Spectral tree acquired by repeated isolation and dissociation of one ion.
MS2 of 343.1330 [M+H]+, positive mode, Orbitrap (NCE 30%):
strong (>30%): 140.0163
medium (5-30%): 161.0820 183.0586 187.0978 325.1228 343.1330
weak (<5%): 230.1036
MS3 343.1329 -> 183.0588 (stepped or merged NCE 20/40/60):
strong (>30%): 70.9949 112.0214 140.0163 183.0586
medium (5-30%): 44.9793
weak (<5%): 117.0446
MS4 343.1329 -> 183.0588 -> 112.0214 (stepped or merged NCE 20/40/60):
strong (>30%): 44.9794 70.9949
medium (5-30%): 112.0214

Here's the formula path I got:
C16H19N6OS+ -(C8H8N4)-> C8H11N2OS+ -(C3H5NO)-> C5H6NS+
1. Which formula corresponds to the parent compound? C16H18N6OS
2. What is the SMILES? Cc1nc(C)c(C(=O)NCCNc2cc(-n3cccc3)ncn2)s1
